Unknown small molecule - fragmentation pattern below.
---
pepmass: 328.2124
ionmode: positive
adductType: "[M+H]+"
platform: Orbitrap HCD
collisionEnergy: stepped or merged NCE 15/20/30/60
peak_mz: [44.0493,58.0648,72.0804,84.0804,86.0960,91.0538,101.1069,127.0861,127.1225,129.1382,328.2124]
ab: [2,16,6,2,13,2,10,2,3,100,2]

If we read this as [M+H]+, the neutral should be 328.2124 - 1.0073 = 327.2051 Da.
Searched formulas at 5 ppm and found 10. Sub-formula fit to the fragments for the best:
C10H29N7O3S -0.4 ppm, 97%
C13H25F4N5 +1.6 ppm, 97%
C18H25N5O -2.4 ppm, 100%
C10H27ClFN9 -3.3 ppm, 97%
Fragment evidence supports C18H25N5O and C13H25F4N5 equally; accepted formula C18H25N5O at -2.4 ppm with RDBE 9.
My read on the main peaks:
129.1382 C7H17N2+, loss of C11H9N3O
101.1069 C5H13N2+, loss of C13H13N3O
86.0960 C5H12N+, loss of C13H14N4O
72.0804 C4H10N+, loss of C14H16N4O
58.0648 C3H8N+, loss of C15H18N4O
Which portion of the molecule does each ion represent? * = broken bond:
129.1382 *N1CCCN(CC)CC1
101.1069 *N1CCCN(*)CC1
Structure: c1(NC(=O)N2CCCN(CC)CC2)cnn(Cc2ccccc2)c1 (C18H25N5O).
